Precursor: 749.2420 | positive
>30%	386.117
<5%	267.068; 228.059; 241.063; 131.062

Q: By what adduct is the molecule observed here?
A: [2M+Na]+
Q: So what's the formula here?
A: C18H17N7S
Q: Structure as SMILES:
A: Cc1ccccc1-c1nnc(SCc2nnnn2-c2ccccc2)n1C
Q: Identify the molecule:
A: 5-({[4-methyl-5-(2-methylphenyl)-4H-1,2,4-triazol-3-yl]sulfanyl}methyl)-1-phenyl-1H-1,2,3,4-tetrazole
Q: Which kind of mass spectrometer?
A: Bruker timsTOF Pro 2
Q: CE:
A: 20/40/60 eV combined
Q: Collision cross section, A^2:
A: 269.2
